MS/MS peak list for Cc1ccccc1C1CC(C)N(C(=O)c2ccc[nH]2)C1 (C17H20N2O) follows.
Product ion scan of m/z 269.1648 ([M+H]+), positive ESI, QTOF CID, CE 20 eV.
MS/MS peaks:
176.144 100
269.166 95
159.117 50
94.029 9
202.123 7
119.050 6
160.076 6
105.070 3
Collision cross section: 166.9
